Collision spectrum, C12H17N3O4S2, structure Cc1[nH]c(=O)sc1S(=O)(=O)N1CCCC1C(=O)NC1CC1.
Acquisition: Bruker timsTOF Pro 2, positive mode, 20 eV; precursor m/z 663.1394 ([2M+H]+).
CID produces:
332.073|1000, 247.021|47, 208.146|29, 155.119|263
